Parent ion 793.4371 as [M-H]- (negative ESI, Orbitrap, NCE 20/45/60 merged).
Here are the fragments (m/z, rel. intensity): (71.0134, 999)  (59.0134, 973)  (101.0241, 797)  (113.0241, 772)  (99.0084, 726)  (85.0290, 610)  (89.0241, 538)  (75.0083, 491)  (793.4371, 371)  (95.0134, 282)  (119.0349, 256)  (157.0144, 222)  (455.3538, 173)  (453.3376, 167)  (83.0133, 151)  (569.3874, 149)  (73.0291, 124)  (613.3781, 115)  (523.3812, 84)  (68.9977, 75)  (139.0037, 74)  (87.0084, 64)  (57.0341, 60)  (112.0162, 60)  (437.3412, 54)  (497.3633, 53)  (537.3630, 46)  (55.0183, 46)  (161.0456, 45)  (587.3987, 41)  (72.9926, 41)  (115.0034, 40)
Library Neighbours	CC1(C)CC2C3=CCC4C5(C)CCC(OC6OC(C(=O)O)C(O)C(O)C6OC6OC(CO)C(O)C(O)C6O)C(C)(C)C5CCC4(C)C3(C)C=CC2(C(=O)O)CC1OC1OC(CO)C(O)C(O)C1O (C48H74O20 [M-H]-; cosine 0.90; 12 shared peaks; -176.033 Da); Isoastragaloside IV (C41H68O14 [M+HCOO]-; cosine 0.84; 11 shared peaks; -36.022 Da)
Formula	C42H66O14
Fragments	101.0241 C4H5O3-; 71.0134 C3H3O2-; 59.0134 C2H3O2-
Np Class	Terpenoids; Triterpenoids
Smiles	CC1(C)CCC2(C(=O)O)CCC3(C)C(=CCC4C5(C)CCC(OC6OC(C(=O)O)C(O)C(O)C6OC6OC(CO)C(O)C(O)C6O)C(C)(C)C5CCC43C)C2C1
Name	Zingibroside R1
